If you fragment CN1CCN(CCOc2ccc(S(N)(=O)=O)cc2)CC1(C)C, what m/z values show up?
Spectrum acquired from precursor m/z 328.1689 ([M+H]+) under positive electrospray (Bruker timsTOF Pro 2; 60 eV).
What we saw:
75.0241 <23> [C6H3+] 77.0393 <30> [C6H5+] 82.0651 <100> [C5H8N+] 91.0553 <46> [C7H7+] 92.0504 <12> [C6H6N+] 93.0580 <17> [C6H7N+] 96.0480 <12> 96.0813 <41> [C6H10N+] 108.0801 <15> [C7H10N+] 110.0970 <99> [C7H12N+] 120.0557 <15> 147.0689 <14> [C9H9NO+]
Ion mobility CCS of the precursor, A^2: 168.2
